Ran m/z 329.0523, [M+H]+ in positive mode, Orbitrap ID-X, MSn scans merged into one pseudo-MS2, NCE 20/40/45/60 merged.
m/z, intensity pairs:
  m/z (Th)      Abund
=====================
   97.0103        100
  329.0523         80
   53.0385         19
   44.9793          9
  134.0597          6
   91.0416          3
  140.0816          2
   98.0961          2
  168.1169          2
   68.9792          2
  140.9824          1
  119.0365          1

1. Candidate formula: C15H12N4OS2
2. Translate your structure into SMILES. COc1ccc(-c2nnc3sc(Cc4cccs4)nn23)cc1
